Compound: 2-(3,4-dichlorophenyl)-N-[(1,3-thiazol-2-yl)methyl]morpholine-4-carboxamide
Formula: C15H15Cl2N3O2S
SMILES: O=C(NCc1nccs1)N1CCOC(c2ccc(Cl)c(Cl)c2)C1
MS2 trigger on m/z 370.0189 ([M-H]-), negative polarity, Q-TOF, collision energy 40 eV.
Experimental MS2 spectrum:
<peaks>
83.9919 | 28 C3H2NS-
144.9611 | 18 C6H3Cl2-
173.9618 | 5
173.9657 | 3
186.9733 | 100
200.0025 | 56
230.0199 | 7
</peaks>
Ion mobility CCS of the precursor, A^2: 185.8
